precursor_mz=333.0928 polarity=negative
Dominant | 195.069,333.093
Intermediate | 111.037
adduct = [M-H]-
neutral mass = 334.0997
candidate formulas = C16H16ClFN4O (+1.2 ppm), C13H17ClF2N4O2 (-2.2 ppm), C13H22ClF3O2S (+5.9 ppm), C17H19FN2S2 (+8.1 ppm); 88 CHNOPSFCl formulas within 10 ppm
formula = C16H16ClFN4O
groups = aniline nitrogen, urea, benzene ring, pyridine, piperazine, aryl fluoride, aryl chloride
smiles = O=C(Nc1ccncc1F)N1CCN(c2cccc(Cl)c2)CC1
instrument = Bruker timsTOF Pro 2
collision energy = 20 eV
ccs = 182.6
